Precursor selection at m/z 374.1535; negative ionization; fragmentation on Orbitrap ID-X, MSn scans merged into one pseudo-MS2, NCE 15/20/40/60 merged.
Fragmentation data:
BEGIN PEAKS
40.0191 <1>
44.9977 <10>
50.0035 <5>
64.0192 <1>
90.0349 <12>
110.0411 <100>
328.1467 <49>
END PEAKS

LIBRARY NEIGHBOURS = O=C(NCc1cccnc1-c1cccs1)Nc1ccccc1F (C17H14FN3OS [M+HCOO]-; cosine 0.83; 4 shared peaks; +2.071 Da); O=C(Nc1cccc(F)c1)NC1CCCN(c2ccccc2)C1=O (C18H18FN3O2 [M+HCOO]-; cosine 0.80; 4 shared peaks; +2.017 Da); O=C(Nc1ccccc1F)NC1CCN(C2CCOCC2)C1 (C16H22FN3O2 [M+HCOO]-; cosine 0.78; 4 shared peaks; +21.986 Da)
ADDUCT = [M+HCOO]-
CANDIDATE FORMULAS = C13H23F4N3S (+1.3 ppm), C19H24NO2P (+2.5 ppm), C10H25ClFN7S (-3.6 ppm), C18H20FN3O2 (+4.1 ppm); 21 CHNOPSFCl formulas within 5 ppm
FORMULA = C18H20FN3O2
NEUTRAL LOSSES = CH2O2 (formic acid from the adduct) to 328.1467
RDBE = 10
SMILES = COc1ccccc1N1CCC(NC(=O)Nc2cccc(F)c2)C1
